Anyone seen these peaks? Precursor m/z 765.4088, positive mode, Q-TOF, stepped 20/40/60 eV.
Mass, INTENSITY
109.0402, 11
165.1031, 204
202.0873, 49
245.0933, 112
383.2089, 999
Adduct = [2M+H]+
Formula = C21H26N4O3
Fragments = 383.2089 C21H27N4O3+, 245.0933 C13H13N2O3+, 165.1031 C9H13N2O+
Smiles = Cc1c(C(=O)N2CCc3c(cccc3N3CCOC3=O)C2)cnn1CC(C)C
